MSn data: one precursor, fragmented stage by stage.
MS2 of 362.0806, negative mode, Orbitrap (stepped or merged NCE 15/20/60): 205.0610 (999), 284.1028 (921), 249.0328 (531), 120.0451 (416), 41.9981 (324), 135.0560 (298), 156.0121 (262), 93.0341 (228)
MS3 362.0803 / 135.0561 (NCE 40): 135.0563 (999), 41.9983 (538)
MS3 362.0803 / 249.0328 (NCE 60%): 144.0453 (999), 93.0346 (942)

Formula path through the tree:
C16H16N3O5S-, minus C9H9NO4S gives C7H7N2O-
C16H16N3O5S-, minus C5H7NO2 gives C11H9N2O3S-
What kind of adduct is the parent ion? [M-H]-
Proposed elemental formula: C16H17N3O5S
Assign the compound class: Beta lactams
Any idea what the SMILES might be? CC1=C(C(=O)O)N2C(=O)C(NC(=O)C(N)c3ccc(O)cc3)C2SC1
Best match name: cefadroxil
